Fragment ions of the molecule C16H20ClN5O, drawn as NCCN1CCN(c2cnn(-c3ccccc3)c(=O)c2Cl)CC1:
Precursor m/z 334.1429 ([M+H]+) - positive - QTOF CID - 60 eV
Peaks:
77.040 (100), 145.040 (32), 92.051 (26), 119.037 (24), 267.125 (15), 155.038 (15), 84.082 (15), 234.043 (13), 90.034 (12), 119.061 (12), 248.059 (11), 105.045 (11), 104.050 (10), 150.011 (10), 220.041 (9), 106.066 (9), 97.077 (9), 94.066 (8), 143.061 (8), 130.065 (8)
